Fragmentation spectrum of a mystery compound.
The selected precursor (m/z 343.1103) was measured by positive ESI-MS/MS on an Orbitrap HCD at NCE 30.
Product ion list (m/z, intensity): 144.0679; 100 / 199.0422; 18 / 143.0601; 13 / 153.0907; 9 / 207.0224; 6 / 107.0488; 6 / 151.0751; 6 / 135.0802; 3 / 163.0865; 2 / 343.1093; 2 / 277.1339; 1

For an [M+H]+ ion, the uncharged species has mass 343.1103 - 1.0073 = 342.1030 Da.
Got 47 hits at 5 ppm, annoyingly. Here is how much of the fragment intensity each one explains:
C10H14N8O6 -1.8 ppm, 95%
C18H18N2O3S -2.3 ppm, 95%
C16H12F2N6O -3.0 ppm, 91%
C18H15FN2O4 +4.2 ppm, 95%
No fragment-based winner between C18H18N2O3S and C10H14N8O6; C18H18N2O3S is assigned (-2.3 ppm, RDBE 11).
Explained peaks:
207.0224 C9H7N2O2S+, loss of C9H12O
199.0422 C9H11O3S+, loss of C9H8N2
144.0679 C9H8N2+, loss of C9H11O3S
143.0601 C9H7N2+, loss of C9H12O3S
107.0488 C7H7O+, loss of C11H12N2O2S
Fragmentation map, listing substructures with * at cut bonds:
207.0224 *S(=O)(=O)Nc1cccc2cccnc12
199.0422 *S(=O)(=O)c1ccc(C)cc1OCC
144.0679 *Nc1cccc2cccnc12
143.0601 *Nc1cccc2cccnc12
Formula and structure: C18H18N2O3S; CCOc1cc(C)ccc1S(=O)(=O)Nc1cccc2cccnc12
